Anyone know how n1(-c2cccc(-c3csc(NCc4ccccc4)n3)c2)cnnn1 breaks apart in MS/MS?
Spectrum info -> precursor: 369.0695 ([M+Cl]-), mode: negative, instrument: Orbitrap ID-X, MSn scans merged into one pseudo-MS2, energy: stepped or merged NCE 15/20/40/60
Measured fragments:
| 333.092 | 74 | "C17H13N6S-"
| 323.096 | 32 |
| 214.032 | 37 |
| 213.024 | 22 | "C10H5N4S-"
| 172.010 | 42 | "C9H4N2S-"
| 142.041 | 100 |
